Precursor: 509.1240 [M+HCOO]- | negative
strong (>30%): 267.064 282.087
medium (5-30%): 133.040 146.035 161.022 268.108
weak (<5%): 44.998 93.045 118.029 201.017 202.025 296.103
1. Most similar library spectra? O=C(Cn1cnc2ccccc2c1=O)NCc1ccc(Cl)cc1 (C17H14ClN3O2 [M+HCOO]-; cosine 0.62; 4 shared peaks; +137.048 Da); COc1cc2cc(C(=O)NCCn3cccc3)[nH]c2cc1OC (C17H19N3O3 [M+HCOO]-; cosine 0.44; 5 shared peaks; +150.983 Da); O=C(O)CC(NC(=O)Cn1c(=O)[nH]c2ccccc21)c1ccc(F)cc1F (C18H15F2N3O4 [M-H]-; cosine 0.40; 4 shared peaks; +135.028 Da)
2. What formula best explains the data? C24H21ClN4O4
3. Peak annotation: 296.103 C16H14N3O3-, 282.087 C15H12N3O3-, 268.108 C15H14N3O2-
4. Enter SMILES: COc1ccc(Cn2c(=O)c3ncccc3n(CC(=O)NCc3ccccc3Cl)c2=O)cc1
5. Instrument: Orbitrap ID-X
6. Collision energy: NCE 60%
